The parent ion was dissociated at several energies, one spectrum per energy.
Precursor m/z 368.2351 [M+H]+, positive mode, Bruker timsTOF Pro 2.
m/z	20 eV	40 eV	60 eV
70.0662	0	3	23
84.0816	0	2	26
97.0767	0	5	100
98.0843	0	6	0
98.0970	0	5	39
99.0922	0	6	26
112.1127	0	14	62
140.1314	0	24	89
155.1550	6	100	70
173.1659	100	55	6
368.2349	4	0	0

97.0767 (C5H9N2+) becomes the base peak at high energy, while 173.1659 (C9H21N2O+) holds that role at low energy.
Q: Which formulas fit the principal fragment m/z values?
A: 173.1659 C9H21N2O+; 155.1550 C9H19N2+; 140.1314 C8H16N2+; 112.1127 C7H14N+; 99.0922 C5H11N2+; 98.0970 C6H12N+; 97.0767 C5H9N2+; 84.0816 C5H10N+
Q: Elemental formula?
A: C19H30FN3O3
Q: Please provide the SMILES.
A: COc1ccc(CCNC(=O)N2CCN(CC(C)(C)O)CC2C)cc1F
